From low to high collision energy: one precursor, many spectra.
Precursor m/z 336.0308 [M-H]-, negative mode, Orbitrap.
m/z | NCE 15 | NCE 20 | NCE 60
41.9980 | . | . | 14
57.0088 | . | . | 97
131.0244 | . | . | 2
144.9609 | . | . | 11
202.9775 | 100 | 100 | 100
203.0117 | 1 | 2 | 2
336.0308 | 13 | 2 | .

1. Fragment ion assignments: 202.9775 C7H5Cl2N2O-; 57.0088 CHN2O-; 41.9980 CNO-
2. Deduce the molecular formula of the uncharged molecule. C15H13Cl2N3O2
3. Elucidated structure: Cc1cccc(NC(=O)NNC(=O)c2ccc(Cl)c(Cl)c2)c1
4. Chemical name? 2-(3,4-dichlorobenzoyl)-N-(3-methylphenyl)hydrazinecarboxamide
